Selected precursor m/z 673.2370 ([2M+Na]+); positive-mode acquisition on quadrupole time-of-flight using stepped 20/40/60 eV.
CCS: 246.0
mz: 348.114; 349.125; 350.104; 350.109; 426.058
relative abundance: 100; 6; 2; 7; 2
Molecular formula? C18H19N3OS
Which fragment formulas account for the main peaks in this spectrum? 348.114 C18H19N3NaOS+
Ring/double-bond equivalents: 11
